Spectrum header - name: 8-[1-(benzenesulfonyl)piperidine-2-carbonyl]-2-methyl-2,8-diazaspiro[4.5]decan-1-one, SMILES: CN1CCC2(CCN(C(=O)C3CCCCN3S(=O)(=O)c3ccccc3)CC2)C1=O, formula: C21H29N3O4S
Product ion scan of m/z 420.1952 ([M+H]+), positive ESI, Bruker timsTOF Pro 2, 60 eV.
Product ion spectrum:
- Big peaks (30-100%): 77.039 [C6H5+] 141.002 [C6H5O2S+]
- Mid-size peaks (5-30%): 167.119 [C9H15N2O+] 169.135 [C9H17N2O+] 224.075 [C11H14NO2S+]
CCS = 197.1
